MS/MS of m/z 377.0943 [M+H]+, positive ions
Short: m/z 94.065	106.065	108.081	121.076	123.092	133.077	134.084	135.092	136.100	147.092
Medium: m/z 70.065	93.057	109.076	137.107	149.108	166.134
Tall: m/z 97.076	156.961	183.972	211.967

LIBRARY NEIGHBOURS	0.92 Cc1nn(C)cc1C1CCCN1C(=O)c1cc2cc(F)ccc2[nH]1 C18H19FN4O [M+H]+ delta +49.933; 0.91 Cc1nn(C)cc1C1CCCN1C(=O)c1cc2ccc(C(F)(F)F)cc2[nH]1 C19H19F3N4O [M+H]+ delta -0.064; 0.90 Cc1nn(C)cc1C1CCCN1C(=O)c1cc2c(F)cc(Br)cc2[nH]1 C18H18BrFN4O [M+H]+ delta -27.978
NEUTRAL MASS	376.0858
CANDIDATE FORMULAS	C18H18Cl2N4O (+3.3 ppm), C16H22ClFN2OS2 (+6.4 ppm), C12H21N6O2PS2 (-9.3 ppm); 164 CHNOPSFCl formulas within 10 ppm
FORMULA	C18H18Cl2N4O
FRAGMENTS	211.967 C9H4Cl2NO+, 183.972 C8H4Cl2N+, 166.134 C9H16N3+, 149.108 C9H13N2+, 97.076 C5H9N2+
DIAGNOSTIC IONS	70.065 = pyrrolinium (proline/pyrrolidine immonium)
SMILES	Cc1nn(C)cc1C1CCCN1C(=O)c1[nH]c2ccc(Cl)cc2c1Cl
INSTRUMENT	Bruker timsTOF Pro 2
COLLISION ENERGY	60 eV
CCS	193.8
